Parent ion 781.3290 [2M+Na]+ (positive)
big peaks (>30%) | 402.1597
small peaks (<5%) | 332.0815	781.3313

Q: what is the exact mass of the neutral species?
379.1696
Chemical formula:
C22H22FN3O2
Instrument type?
Bruker timsTOF Pro 2
Which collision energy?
stepped 20/40/60 eV
Collision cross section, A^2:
286.7
